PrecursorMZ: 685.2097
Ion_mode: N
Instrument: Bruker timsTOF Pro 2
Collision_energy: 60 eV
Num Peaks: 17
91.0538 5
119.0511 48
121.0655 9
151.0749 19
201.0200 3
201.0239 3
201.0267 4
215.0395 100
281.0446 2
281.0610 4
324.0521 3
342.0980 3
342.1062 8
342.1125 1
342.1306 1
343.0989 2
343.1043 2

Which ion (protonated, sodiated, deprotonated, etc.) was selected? [2M-H]-. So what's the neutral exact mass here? 343.1090. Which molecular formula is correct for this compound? C15H21NO6S. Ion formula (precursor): C30H41N2O12S2-. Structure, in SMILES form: COCc1ccc(OC)c(S(=O)(=O)N2CCCCC2C(=O)O)c1.
